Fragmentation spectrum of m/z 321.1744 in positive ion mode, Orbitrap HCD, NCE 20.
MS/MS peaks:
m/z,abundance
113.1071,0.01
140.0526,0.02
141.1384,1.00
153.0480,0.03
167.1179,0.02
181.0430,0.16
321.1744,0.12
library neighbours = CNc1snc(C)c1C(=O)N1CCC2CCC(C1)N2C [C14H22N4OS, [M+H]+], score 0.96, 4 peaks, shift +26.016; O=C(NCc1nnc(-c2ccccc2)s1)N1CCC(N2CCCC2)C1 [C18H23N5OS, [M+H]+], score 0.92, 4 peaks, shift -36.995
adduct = [M+H]+
candidate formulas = C10H23F3N4O4 (-0.1 ppm), C16H24N4OS (+0.1 ppm), C15H26ClFN2O2 (+1.4 ppm), C18H25ClN2O (+4.9 ppm); 14 CHNOPSFCl formulas within 5 ppm
formula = C16H24N4OS
fragments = 181.0430 C8H9N2OS+; 153.0480 C7H9N2S+; 141.1384 C8H17N2+
groups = amide, tertiary amine, pyrrolidine
smiles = Cc1nsc(NC2CC2)c1C(=O)N1CCC(N2CCCC2)C1
